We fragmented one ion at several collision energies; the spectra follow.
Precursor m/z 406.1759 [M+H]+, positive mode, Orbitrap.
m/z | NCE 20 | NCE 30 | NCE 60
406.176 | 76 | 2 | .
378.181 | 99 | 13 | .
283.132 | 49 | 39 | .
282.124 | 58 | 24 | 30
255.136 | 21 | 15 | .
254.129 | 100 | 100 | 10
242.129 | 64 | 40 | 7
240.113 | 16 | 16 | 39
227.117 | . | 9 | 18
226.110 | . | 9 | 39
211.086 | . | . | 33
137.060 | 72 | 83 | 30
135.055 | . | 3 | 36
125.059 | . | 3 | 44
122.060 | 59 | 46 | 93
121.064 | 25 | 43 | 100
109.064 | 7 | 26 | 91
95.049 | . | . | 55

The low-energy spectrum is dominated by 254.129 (C15H16N3O+), the high-energy spectrum by 121.064 (C8H9O+).
What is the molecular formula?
C23H23N3O4
Can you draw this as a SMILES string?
COc1ccc(OCC(=O)Nc2c(C#N)c(C)c(C)n2-c2ccc(OC)cc2)cc1
